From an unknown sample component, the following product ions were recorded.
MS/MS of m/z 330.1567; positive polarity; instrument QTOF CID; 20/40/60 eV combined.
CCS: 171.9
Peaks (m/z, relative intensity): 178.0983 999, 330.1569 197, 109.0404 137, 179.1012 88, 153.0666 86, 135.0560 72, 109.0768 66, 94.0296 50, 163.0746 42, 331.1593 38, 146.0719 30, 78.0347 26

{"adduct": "[M+H]+", "neutral_mass": "329.1488", "precursor_ion": "C16H20N5O3+", "formula": "C16H19N5O3", "rdbe": "10", "smiles": "CNC(=O)c1cc(OC2CCN(c3nccc(OC)n3)C2)ccn1", "name": "4-{[1-(4-methoxypyrimidin-2-yl)pyrrolidin-3-yl]oxy}-N-methylpyridine-2-carboxamide"}
